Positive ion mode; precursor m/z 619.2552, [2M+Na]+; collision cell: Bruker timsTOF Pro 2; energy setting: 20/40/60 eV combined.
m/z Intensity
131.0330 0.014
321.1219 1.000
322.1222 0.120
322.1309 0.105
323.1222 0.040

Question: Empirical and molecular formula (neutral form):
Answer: C17H18N2O3
Question: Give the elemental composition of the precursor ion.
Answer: C34H36N4NaO6+
